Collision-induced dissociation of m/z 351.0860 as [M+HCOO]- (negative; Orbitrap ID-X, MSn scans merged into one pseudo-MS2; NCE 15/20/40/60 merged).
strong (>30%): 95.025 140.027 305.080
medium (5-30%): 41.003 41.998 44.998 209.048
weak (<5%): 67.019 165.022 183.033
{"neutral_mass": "306.0884", "candidate_formulas": "C10H13F3N6S (+1.1 ppm), C13H15N4O3P (-1.2 ppm), C14H15ClN4O2 (-1.8 ppm), C9H15ClF4N4O (+2.4 ppm), C13H19ClO6 (+2.6 ppm); 36 CHNOPSFCl formulas within 5 ppm", "formula": "C14H15ClN4O2", "diagnostic_ions": "41.998 = cyanate", "smiles": "Cc1c(Cl)cccc1NC(=O)NCCn1ncccc1=O"}
